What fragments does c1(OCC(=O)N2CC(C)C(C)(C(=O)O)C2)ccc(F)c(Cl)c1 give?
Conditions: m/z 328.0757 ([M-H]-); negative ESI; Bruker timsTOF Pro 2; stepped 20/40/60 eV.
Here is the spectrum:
(89.003,2)
(109.010,7)
(142.087,9)
(144.002,4)
(144.986,97)
(202.008,21)
(226.080,38)
(284.085,14)
(298.065,2)
(328.075,100)
CCS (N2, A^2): 188.3
